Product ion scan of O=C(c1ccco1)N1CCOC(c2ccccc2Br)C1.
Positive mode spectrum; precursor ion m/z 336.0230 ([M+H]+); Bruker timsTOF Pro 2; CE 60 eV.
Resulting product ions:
peak_mz	95.014	103.056	115.055	116.062	128.063	130.066	141.071	144.081	154.950	168.965	169.066
RelativeIntensity	100	3	4	2	3	11	14	4	3	2	2
